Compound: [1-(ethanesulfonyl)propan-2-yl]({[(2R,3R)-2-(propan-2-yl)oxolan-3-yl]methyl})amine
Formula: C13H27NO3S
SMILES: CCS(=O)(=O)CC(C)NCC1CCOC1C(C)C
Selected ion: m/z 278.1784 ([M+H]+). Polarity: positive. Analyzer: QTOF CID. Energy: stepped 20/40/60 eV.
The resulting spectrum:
<data>
  <ion mass="278.1789" intensity="100"/>
  <ion mass="164.0749" intensity="63"/>
  <ion mass="109.1020" intensity="35"/>
  <ion mass="152.0749" intensity="22"/>
  <ion mass="127.1126" intensity="21"/>
  <ion mass="135.0482" intensity="9"/>
  <ion mass="67.0548" intensity="9"/>
  <ion mass="83.0860" intensity="8"/>
  <ion mass="79.0216" intensity="6"/>
  <ion mass="81.0704" intensity="6"/>
  <ion mass="170.1548" intensity="5"/>
  <ion mass="77.0059" intensity="5"/>
</data>
CCS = 163.0
